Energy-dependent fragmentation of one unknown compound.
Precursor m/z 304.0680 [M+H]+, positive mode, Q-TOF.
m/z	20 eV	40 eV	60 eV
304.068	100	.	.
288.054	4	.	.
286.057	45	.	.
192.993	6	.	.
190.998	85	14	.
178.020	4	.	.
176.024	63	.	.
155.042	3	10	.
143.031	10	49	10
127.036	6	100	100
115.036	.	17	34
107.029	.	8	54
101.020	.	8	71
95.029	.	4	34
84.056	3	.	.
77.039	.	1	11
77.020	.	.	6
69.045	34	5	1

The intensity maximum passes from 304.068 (C10H12F2N5O2S+) at low energy to 127.036 (C7H5F2+) at high energy.
fragments: 286.057 C10H10F2N5OS+; 190.998 C7H5F2O2S+; 176.024 C3H6N5O2S+; 127.036 C7H5F2+; 115.036 C6H5F2+; 107.029 C7H4F+; 95.029 C6H4F+; 77.039 C6H5+
formula: C10H11F2N5O2S
smiles: Cc1cc(S(=O)(=O)NCc2nnn(C)n2)c(F)cc1F
